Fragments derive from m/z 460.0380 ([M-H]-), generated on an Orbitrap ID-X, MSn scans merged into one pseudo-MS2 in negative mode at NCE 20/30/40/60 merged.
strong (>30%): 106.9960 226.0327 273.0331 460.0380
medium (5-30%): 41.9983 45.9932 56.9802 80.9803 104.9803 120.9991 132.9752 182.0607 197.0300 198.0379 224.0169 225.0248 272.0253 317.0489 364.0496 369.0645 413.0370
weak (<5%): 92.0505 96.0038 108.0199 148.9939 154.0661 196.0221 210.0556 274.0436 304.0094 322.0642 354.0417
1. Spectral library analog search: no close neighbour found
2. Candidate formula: C18H15N5O6S2
3. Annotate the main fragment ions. 413.0370 C18H13N4O4S2-; 106.9960 C6H3S-; 104.9803 C6HS-; 80.9803 C4HS-; 45.9932 NO2-
4. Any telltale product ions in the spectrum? 41.9983 = cyanate
5. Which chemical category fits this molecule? Benzenoids > Benzene and substituted derivatives > Benzenesulfonamides
6. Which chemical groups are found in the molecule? amide; methoxy; nitro; sulfonamide; benzene ring; thiophene
7. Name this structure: Necrosulfonamide
8. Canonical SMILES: COc1nccnc1NS(=O)(=O)c1ccc(NC(=O)C=Cc2ccc([N+](=O)[O-])s2)cc1
